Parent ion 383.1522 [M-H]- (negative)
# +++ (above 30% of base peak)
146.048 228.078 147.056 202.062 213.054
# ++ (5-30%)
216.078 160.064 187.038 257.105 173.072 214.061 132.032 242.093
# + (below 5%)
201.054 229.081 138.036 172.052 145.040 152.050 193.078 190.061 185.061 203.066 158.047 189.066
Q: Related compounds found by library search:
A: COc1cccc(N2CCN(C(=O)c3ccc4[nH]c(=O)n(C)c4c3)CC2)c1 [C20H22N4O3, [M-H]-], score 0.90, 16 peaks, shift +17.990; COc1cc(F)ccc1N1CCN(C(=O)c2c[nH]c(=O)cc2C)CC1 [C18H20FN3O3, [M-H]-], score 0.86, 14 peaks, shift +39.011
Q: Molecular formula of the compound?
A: C20H21FN4O3
Q: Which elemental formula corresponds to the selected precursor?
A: C20H20FN4O3-
Q: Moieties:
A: amide, methoxy, aniline nitrogen, benzene ring, piperazine, imidazole, aryl fluoride
Q: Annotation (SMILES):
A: COc1cc(F)ccc1N1CCN(C(=O)c2ccc3[nH]c(=O)n(C)c3c2)CC1
Q: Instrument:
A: Bruker timsTOF Pro 2
Q: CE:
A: 60 eV
Q: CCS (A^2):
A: 203.0
